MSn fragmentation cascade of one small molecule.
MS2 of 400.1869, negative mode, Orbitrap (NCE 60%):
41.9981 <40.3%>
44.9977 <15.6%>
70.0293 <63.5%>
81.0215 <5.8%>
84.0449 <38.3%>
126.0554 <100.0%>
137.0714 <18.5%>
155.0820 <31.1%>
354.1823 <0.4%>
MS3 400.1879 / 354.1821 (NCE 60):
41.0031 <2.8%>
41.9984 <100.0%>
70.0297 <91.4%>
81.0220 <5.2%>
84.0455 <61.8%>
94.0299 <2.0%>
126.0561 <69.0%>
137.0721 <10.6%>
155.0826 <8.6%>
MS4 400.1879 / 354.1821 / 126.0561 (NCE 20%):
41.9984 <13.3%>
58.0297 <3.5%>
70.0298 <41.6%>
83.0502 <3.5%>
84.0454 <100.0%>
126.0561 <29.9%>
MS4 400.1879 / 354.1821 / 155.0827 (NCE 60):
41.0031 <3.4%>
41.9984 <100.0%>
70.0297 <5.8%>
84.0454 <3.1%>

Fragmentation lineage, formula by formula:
C21H26N3O5-, minus CH2O2 gives C20H24N3O3-, minus C14H16N2O gives C6H8NO2-
C21H26N3O5-, minus CH2O2 gives C20H24N3O3-, minus C13H13NO gives C7H11N2O2-
1. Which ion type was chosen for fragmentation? [M+HCOO]-
2. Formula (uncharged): C20H25N3O3
3. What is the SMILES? CC1(C(=O)NC2CC(=O)N(C3CC3c3ccccc3)C2)CCC(=O)NC1
